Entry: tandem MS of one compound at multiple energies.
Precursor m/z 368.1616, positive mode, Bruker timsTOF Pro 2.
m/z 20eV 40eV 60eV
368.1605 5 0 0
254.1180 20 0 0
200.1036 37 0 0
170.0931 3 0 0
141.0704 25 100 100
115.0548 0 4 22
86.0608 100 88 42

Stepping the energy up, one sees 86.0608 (C4H8NO+) lose its lead to 141.0704 (C11H9+).
{"adduct": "[M+H]+", "fragments": "254.1180 C16H16NO2+; 200.1036 C8H14N3O3+; 141.0704 C11H9+; 86.0608 C4H8NO+", "formula": "C20H21N3O4", "smiles": "c12ccccc1cc(CC(=O)N1CCOCC1c1noc(COC)n1)cc2"}
